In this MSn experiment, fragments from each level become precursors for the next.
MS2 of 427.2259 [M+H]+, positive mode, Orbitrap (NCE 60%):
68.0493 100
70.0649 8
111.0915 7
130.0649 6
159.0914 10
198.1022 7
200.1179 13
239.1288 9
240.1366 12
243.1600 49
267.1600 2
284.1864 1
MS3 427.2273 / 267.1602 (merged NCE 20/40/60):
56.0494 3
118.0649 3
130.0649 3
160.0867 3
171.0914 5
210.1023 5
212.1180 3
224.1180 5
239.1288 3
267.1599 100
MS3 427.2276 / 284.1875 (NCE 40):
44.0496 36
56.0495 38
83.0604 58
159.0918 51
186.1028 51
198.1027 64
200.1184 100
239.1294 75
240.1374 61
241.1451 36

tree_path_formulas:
C22H31N6OS+, minus C6H12N2OS gives C16H19N4+
C22H31N6OS+, minus C6H9NOS gives C16H22N5+
Empirical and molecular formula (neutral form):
C22H30N6OS
Classification:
Organic acids and derivatives > Carboxylic acids and derivatives > Amino acids, peptides, and analogues
Any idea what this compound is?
Teneligliptin
Report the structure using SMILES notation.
Cc1cc(N2CCN(C3CNC(C(=O)N4CCSC4)C3)CC2)n(-c2ccccc2)n1
